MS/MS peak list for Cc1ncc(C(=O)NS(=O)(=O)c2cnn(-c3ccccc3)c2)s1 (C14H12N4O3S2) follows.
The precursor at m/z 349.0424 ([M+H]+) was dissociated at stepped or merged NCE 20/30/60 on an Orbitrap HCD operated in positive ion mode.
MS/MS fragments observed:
# m/z | I(rel)
74.990 | 0.02
83.990 | 0.06
99.985 | 0.02
118.065 | 0.05
125.016 | 1.00
144.011 | 0.02
145.076 | 0.70
222.984 | 0.29
349.042 | 0.06
